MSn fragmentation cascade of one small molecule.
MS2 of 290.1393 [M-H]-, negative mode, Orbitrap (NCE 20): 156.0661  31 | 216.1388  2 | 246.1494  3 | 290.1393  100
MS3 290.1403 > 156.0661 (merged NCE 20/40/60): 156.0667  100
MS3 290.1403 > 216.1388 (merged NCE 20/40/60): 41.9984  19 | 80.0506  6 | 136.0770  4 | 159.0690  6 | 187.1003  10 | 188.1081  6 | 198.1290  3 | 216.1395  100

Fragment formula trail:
C16H20NO4- -(C9H10O)-> C7H10NO3-
C16H20NO4- -(C2H2O3)-> C14H18NO-
Formula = C16H21NO4
Smiles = O=C(O)C1CC2OCCC2N1C(=O)C1CC2C=CC1CC2
